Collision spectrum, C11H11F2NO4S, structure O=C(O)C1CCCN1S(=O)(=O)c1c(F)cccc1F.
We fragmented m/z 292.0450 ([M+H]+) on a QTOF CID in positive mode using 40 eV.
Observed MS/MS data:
HIGH: 176.982 [C6H3F2O2S+]	129.015	113.020 [C6H3F2+] | MID: 141.028	113.023	125.016 [C2H7NO3S+]	178.976 | LOW: 246.043 [C10H10F2NO2S+]	101.018	247.042	127.012	93.014
